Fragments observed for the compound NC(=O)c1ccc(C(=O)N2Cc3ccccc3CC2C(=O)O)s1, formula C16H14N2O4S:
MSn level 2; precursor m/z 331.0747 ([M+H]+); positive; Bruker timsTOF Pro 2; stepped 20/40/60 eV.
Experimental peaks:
MZ	Int.	label
285.0698	11	C15H13N2O2S+
153.9962	100	C6H4NO2S+
132.0813	29	C9H10N+
130.0655	7	C9H8N+
110.9903	57	C5H3OS+
82.9956	7	C4H3S+
